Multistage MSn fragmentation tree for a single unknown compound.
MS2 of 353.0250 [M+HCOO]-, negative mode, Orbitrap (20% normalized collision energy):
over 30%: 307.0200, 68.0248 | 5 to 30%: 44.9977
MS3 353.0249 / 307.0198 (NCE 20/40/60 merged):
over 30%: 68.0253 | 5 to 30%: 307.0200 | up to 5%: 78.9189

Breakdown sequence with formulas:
C13H14BrN4O3-, minus CH2O2 gives C12H12BrN4O-
Provide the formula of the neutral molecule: C12H13BrN4O. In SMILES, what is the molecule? CC(CNC(=O)c1cccc(Br)c1)n1cncn1.
